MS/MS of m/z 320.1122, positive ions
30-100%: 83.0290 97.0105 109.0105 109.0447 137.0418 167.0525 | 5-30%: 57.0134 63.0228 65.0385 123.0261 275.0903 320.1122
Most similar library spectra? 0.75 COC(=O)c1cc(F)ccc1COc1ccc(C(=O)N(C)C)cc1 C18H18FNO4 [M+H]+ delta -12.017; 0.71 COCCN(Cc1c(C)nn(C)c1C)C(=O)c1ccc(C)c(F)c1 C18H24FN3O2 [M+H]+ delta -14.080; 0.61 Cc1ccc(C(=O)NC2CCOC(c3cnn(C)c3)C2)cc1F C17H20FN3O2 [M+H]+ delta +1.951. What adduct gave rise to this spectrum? [M+H]+. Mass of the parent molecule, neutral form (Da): 319.1042. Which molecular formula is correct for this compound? C17H18FNO2S. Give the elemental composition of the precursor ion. C17H19FNO2S+. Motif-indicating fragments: 109.0447 = fluorobenzyl. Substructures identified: amide, benzene ring, thiophene, aryl fluoride. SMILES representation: Fc1ccc(CNC(=O)C2(c3cccs3)CCOCC2)cc1. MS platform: Orbitrap ID-X, MSn scans merged into one pseudo-MS2. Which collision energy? merged NCE 20/30/40/60.
